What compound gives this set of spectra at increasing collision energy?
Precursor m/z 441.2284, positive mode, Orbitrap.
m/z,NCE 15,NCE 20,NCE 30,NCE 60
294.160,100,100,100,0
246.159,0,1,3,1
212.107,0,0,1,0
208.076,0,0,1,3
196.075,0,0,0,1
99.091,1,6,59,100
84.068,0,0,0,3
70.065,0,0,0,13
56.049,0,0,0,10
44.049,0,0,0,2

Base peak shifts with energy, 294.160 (C18H20N3O+) first, then 99.091 (C5H11N2+) at the top of the ramp.
Question: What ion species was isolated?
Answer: [M+H]+
Question: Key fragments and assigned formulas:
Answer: 294.160 C18H20N3O+, 99.091 C5H11N2+, 70.065 C4H8N+
Question: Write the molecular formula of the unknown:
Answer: C27H28N4O2
Question: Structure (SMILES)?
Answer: O=C(NCCc1ccccc1)N1CCN(Cc2nc3cc(-c4ccccc4)ccc3o2)CC1
Question: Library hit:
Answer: 4-[(5-phenyl-1,3-benzoxazol-2-yl)methyl]-N-(2-phenylethyl)piperazine-1-carboxamide
